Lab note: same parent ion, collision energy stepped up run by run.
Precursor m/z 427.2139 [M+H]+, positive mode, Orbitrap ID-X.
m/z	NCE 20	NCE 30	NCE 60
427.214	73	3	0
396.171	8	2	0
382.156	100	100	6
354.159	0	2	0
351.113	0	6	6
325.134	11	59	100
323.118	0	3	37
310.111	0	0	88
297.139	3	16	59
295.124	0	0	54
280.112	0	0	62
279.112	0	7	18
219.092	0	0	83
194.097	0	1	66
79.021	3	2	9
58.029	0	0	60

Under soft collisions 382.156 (C24H20N3O2+) leads; under hard collisions 325.134 (C22H17N2O+) leads.
FRAGMENTS	382.156 C24H20N3O2+, 325.134 C22H17N2O+, 323.118 C22H15N2O+, 310.111 C21H14N2O+, 297.139 C21H17N2+, 295.124 C21H15N2+, 219.092 C15H11N2+, 194.097 C14H12N+
FORMULA	C26H26N4O2
SMILES	c1cc2c(C(=Nc3cccc(CN(C)C)c3)c3ccccc3)c(O)[nH]c2cc1C(=O)NC
NAME	MEK inhibitor
